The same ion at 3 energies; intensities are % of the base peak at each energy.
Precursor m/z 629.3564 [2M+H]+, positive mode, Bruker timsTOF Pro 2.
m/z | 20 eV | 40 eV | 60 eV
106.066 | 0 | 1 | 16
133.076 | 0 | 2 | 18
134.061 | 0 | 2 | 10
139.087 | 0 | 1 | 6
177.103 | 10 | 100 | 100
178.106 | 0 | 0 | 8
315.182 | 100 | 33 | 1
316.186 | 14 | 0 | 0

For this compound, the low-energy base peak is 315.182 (C17H23N4O2+) and the high-energy base peak is 177.103 (C10H13N2O+).
FRAGMENTS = 315.182 C17H23N4O2+, 177.103 C10H13N2O+, 134.061 C8H8NO+, 133.076 C8H9N2+, 106.066 C7H8N+
FORMULA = C17H22N4O2
SMILES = Cc1cnc(C(=O)N2CCOCC2c2c(C)n[nH]c2C)c(C)c1
